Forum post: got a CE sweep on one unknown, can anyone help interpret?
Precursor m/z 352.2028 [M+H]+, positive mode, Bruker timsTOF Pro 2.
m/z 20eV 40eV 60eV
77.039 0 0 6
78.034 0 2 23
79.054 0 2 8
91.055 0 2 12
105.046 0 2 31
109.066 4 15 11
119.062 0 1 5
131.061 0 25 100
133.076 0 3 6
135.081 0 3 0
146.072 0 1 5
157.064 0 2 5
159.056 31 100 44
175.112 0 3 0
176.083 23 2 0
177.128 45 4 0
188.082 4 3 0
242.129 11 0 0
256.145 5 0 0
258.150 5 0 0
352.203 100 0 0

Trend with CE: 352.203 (C21H26N3O2+) dominant early, 131.061 (C8H7N2+) dominant late.
- Formula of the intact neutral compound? C21H25N3O2
- SMILES: CCc1ccc(C2CCCCCN2Cc2cc(=O)n3ccccc3n2)o1
